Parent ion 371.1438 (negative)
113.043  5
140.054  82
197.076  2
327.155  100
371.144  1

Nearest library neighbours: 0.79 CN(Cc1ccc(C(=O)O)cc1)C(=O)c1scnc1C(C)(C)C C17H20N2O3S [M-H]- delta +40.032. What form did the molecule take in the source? [M-H]-. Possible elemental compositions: C20H24N2O3S (+0.8 ppm), C22H25ClO3 (+5.0 ppm), C11H29N6O2PS2 (-5.4 ppm), C15H30FO5PS (-6.7 ppm); 95 CHNOPSFCl formulas within 10 ppm. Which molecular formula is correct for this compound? C20H24N2O3S. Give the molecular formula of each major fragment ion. 327.155 C19H23N2OS-, 140.054 C7H10NS-. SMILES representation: CC(C)(C)c1ncsc1C(=O)N1CCC(C(=O)O)(c2ccccc2)CC1. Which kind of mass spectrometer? Bruker timsTOF Pro 2. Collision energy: 20 eV. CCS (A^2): 194.8.
